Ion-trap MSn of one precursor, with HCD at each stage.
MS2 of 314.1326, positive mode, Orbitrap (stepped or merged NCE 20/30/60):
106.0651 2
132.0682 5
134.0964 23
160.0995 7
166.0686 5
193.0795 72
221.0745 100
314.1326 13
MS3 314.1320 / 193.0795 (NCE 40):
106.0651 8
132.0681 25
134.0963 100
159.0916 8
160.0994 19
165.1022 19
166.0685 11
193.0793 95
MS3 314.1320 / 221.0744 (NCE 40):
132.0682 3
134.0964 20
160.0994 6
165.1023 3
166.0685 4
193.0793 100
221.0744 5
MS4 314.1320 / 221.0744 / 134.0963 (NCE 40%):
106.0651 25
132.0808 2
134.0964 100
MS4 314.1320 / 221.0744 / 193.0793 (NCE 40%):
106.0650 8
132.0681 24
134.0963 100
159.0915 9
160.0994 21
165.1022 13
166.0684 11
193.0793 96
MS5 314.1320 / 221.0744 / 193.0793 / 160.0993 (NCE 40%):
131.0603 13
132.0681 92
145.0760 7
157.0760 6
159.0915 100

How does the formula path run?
C17H20N3OS+, minus C7H7NO gives C10H13N2S+
C17H20N3OS+, minus C6H7N gives C11H13N2OS+, minus CO gives C10H13N2S+, minus HS gives C10H12N2+
{"adduct": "[M+H]+", "formula": "C17H19N3OS", "smiles": "Cc1nc(SCC(=O)Nc2ccccc2)nc2c1CCCC2"}
